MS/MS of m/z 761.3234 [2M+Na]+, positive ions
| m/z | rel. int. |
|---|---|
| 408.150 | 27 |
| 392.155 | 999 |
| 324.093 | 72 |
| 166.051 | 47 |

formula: C18H22F3N3O2
instrument: Bruker timsTOF Pro 2
collision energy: 60 eV
ccs: 253.4
